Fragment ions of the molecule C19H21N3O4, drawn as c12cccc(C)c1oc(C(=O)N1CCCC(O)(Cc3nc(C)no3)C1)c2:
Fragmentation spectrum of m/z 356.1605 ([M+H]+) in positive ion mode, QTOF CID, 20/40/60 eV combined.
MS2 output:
ProductMz:
356.1615, 338.1507, 206.0928, 180.1138, 159.0446, 103.0548, 77.0393
Rel. Int.:
15, 30, 6, 4, 100, 29, 4
label:
C19H22N3O4+, C19H20N3O3+, C10H12N3O2+, C9H14N3O+, C10H7O2+, C8H7+, C6H5+
Collision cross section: 185.9
